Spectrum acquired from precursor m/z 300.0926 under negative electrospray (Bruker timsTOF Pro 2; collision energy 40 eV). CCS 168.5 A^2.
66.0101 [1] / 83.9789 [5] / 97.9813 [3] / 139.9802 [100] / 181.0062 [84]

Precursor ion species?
[M-H]-
Uncharged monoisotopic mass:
301.0997
Deduce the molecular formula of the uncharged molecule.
C14H15N5OS
Assigned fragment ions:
181.0062 C5H3N5OS-
Top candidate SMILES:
Cc1cccc(C(C)Sc2nnc3nc(O)c(C)nn23)c1
